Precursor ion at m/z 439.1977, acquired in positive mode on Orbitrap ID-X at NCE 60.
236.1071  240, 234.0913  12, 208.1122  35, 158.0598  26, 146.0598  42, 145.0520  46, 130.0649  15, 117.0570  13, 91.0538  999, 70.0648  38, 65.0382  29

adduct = [M+H]+
formula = C23H26N4O5
diagnostic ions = 91.0538 = benzyl/tropylium
name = EiM08-11065
smiles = NC(=O)NCCCC(NC(=O)Cn1ccc2cc(OCc3ccccc3)ccc21)C(=O)O
